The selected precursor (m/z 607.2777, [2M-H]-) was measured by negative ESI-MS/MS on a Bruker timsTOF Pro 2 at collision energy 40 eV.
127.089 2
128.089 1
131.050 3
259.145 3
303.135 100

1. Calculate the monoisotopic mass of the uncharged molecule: 304.1423
2. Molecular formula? C16H20N2O4
3. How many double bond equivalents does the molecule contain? 8
4. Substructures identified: carboxylic acid, amide, lactam, benzene ring, piperazine
5. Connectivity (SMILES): CC1(C)C(=O)NCCN1C(=O)CCc1ccccc1C(=O)O
